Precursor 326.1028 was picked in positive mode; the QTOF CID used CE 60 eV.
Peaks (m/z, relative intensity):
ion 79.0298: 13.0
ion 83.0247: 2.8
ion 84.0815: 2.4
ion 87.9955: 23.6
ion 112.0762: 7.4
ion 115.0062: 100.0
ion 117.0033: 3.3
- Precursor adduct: [M+H]+
- If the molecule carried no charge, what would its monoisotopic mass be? 325.0942
- For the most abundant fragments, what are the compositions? 115.0062 C4H4ClN2+, 112.0762 C6H10NO+, 79.0298 C4H3N2+
- Which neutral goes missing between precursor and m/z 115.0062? C9H13N3O3
- Empirical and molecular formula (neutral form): C13H16ClN5O3
- SMILES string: Cc1noc(C2CN(C(=O)Cn3cc(Cl)cn3)CC(C)O2)n1
